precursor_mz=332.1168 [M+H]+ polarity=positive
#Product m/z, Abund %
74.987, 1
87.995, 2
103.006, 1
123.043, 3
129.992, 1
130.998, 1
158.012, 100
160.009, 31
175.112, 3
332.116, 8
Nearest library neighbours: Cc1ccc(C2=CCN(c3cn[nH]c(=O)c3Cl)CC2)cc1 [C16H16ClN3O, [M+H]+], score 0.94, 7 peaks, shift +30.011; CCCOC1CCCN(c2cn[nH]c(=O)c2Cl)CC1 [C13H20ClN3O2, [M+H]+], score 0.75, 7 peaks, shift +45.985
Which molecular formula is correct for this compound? C17H18ClN3O2
Major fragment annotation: 175.112 C12H15O+, 158.012 C5H5ClN3O+
2D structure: CCOc1ccc(C2=CCN(c3cn[nH]c(=O)c3Cl)CC2)cc1
State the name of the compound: 4-chloro-5-[4-(4-ethoxyphenyl)-1,2,3,6-tetrahydropyridin-1-yl]-2,3-dihydropyridazin-3-one
Instrument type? Bruker timsTOF Pro 2
Energy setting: 20/40/60 eV combined
Collision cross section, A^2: 184.1
